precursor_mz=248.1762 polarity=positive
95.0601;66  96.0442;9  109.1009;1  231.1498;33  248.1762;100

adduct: [M+H]+
candidate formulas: C14H21N3O (+1.9 ppm), C11H22FN3O2 (-2.8 ppm), C12H26NO2P (-4.8 ppm)
formula: C14H21N3O
neutral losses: H3N (ammonia) to 231.1498
class: Organonitrogen compounds / N-arylamides
smiles: CC(N)C1CCC(C(=O)Nc2ccncc2)CC1
instrument: Orbitrap ID-X
collision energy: NCE 20
